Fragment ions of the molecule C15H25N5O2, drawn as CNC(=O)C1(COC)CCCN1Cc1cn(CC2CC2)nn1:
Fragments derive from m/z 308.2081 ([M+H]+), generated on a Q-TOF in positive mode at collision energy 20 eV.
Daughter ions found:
108.0817 24 C7H10N+
114.0922 73 C6H12NO+
173.1291 76 C8H17N2O2+
221.1657 31
249.1716 999 C13H21N4O+
276.1829 115 C14H22N5O+
280.2027 85
308.2090 259 C15H26N5O2+
